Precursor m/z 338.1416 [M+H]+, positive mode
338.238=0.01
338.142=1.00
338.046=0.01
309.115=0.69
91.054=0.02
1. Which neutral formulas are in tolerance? C15H25F2NOS2 (-0.7 ppm), C20H20ClN3 (-0.7 ppm), C12H24ClN5O2S (+1.2 ppm), C17H21ClFN3O (-4.1 ppm); 26 CHNOPSFCl formulas within 5 ppm
2. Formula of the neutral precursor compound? C20H20ClN3
3. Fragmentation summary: 309.115 C19H18ClN2+
4. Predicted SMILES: Clc1ccc(-c2nn(Cc3ccccc3)c3c2CCNCC3)cc1
5. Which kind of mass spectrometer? Orbitrap ID-X
6. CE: 15% (normalized)
